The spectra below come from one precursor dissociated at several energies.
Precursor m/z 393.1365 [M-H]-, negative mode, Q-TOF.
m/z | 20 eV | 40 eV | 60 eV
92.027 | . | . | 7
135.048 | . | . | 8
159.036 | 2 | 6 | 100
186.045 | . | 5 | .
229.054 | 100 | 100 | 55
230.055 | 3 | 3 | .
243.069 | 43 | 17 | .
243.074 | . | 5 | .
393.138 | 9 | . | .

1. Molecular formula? C21H19FN4O3
2. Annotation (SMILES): O=c1c2cnn(-c3ccc(F)cc3)c2ncn1CC(O)COCc1ccccc1
